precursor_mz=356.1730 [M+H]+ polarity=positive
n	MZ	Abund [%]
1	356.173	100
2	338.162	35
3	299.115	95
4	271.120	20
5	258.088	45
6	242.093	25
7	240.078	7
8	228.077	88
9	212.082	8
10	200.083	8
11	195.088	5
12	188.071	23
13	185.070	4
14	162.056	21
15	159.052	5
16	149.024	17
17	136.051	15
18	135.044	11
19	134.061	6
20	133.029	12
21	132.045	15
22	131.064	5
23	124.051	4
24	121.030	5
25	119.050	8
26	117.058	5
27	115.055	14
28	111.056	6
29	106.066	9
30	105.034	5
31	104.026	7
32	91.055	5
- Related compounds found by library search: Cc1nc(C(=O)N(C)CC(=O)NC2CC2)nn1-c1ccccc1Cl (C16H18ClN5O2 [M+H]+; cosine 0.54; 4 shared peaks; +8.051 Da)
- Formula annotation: C18H21N5O3
- Peak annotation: 338.162 C18H20N5O2+, 299.115 C15H15N4O3+, 228.077 C12H10N3O2+
- Neutral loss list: H2O (water) to 338.162
- Structure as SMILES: CNC(=O)Cn1nc(NC(=O)c2cccc(C(=O)NC3CC3)c2)cc1C
- Instrument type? Bruker timsTOF Pro 2
- Which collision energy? stepped 20/40/60 eV
